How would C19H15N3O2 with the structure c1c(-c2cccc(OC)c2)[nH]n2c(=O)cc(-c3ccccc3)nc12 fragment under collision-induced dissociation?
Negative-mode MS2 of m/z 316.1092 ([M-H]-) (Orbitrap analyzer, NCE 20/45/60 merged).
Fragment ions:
# MAJOR [over 30%]
301.0848 316.1088
# MODERATE [5 to 30%]
244.0758 272.0708
